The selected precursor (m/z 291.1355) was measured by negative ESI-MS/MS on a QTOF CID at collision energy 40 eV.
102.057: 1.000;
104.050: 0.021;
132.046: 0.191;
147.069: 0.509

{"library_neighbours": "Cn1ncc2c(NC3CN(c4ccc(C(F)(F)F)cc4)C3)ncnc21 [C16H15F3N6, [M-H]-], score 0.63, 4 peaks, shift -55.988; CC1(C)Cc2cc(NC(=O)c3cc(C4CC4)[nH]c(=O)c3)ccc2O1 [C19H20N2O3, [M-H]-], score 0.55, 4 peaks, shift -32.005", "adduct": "[M-H]-", "formula": "C15H20N2O4", "precursor_ion": "C15H19N2O4-", "rdbe": "7", "smiles": "COC(=O)C(C)(C)NC(=O)Cc1ccc(NC(C)=O)cc1"}
